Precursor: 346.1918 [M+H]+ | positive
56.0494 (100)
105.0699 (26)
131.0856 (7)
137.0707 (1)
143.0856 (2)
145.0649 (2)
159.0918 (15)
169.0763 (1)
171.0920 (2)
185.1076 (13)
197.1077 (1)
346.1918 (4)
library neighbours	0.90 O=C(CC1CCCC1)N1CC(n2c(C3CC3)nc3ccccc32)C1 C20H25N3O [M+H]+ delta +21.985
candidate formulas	C9H22F3N9O2 (-1.0 ppm), C22H23N3O (+1.2 ppm), C10H26F2N7O2P (-2.4 ppm); 21 CHNOPSFCl formulas within 5 ppm
formula	C22H23N3O
rdbe	13
smiles	Cc1cccc(CC(=O)N2CC(n3c(C4CC4)nc4ccccc43)C2)c1
instrument	Orbitrap ID-X
collision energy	NCE 45%
